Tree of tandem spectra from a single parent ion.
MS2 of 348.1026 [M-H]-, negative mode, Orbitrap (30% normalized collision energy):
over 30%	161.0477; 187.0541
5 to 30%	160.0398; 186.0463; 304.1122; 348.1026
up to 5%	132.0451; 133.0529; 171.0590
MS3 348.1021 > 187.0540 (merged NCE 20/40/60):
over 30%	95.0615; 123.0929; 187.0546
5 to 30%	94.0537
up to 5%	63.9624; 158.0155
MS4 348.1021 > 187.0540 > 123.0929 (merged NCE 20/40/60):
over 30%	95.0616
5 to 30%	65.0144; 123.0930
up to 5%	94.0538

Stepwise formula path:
C16H18N3O4S- -(C9H7NO2)-> C7H11N2O2S- -(O2S)-> C7H11N2-
{"formula": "C16H19N3O4S", "smiles": "CCn1nc(C)c(S(=O)(=O)N2CCc3cc(C(=O)O)ccc32)c1C"}
